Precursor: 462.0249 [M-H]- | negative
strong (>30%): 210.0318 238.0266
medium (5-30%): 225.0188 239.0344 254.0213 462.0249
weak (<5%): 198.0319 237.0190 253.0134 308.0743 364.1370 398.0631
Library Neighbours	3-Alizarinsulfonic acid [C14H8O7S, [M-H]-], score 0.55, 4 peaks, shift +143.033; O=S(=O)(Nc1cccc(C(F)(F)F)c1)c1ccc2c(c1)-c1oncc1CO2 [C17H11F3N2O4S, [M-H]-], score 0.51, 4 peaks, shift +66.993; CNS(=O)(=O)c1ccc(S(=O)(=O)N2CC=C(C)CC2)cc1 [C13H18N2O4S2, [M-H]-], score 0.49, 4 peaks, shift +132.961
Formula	C21H12F3NO6S
Rdbe	15
Class	Anthraquinones
Smiles	O=C1c2ccccc2C(=O)c2c1cc(S(=O)(=O)Nc1ccc(C(F)(F)F)cc1)c(O)c2O
Instrument	Orbitrap ID-X
Collision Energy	NCE 45
